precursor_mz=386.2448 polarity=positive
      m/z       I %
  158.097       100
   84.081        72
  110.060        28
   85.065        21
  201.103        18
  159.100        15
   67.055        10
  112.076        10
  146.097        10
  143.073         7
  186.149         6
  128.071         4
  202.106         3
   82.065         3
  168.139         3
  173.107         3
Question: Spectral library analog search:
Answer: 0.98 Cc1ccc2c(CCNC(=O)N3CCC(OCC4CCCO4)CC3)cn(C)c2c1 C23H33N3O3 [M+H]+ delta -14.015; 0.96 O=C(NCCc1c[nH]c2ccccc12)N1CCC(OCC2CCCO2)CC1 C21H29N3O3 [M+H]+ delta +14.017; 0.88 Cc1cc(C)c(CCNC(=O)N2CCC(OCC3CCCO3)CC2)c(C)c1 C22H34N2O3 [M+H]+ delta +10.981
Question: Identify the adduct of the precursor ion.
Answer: [M+H]+
Question: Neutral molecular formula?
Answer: C22H31N3O3
Question: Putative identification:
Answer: N-[2-(4-methyl-1H-indol-3-yl)ethyl]-4-[(oxolan-2-yl)methoxy]piperidine-1-carboxamide
Question: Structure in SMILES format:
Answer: Cc1cccc2[nH]cc(CCNC(=O)N3CCC(OCC4CCCO4)CC3)c12
Question: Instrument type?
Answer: Bruker timsTOF Pro 2
Question: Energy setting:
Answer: 40 eV
Question: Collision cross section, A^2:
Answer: 187.5
